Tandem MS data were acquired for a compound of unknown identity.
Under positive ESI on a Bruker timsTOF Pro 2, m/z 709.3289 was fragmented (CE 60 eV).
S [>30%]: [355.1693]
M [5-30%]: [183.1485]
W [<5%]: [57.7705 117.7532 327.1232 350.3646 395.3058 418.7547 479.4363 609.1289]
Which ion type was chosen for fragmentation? [2M+H]+. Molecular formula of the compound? C17H26N2O4S. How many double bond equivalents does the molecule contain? 6. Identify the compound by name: 3-(4-methoxybenzenesulfonyl)-2-methyl-N-[2-(pyrrolidin-3-yl)ethyl]propanamide. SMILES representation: COc1ccc(S(=O)(=O)CC(C)C(=O)NCCC2CCNC2)cc1.
